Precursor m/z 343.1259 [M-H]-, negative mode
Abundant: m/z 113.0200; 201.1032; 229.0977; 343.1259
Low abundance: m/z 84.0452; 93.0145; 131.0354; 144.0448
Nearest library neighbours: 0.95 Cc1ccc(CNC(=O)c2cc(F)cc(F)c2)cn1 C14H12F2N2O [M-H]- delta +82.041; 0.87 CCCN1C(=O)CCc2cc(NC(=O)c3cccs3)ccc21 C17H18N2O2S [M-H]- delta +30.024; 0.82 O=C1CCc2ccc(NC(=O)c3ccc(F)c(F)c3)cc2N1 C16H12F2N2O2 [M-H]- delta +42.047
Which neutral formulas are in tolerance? C19H18F2N2O2 (-1.3 ppm), C11H20ClF3N6O (-2.2 ppm), C12H15F3N8O (+3.2 ppm); 72 CHNOPSFCl formulas within 10 ppm
What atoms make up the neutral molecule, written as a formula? C19H18F2N2O2
Identify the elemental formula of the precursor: C19H17F2N2O2-
What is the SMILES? O=C(NCc1ccccc1CN1CCCC1=O)c1cccc(F)c1F
Instrument: Bruker timsTOF Pro 2
Energy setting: 20 eV
CCS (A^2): 179.4
